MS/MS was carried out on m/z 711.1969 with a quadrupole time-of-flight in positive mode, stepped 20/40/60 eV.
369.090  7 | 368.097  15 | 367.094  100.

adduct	[2M+Na]+
neutral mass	344.1040
formula	C17H17ClN4O2
precursor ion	C34H34Cl2N8NaO4+
rdbe	11
